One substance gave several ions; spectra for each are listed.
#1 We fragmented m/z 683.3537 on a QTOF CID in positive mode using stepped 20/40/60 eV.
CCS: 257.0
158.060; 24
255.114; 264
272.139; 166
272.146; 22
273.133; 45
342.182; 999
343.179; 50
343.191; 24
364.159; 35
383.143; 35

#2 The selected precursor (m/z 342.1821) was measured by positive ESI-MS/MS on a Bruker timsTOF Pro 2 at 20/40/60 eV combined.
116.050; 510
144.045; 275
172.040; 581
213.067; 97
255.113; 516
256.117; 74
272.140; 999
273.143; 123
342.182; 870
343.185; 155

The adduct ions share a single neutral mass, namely 341.1732 from 683.3537 as [2M+H]+; 341.1748 from 342.1821 as [M+H]+.
formula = C19H23N3O3
fragments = from the [M+H]+ precursor, 272.140 C15H18N3O2+, 255.113 C15H15N2O2+, 172.040 C10H6NO2+, 144.045 C9H6NO+, 116.050 C8H6N+
smiles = CC(C)C(=O)NC1CCCN(C(=O)c2cc(O)nc3ccccc23)C1
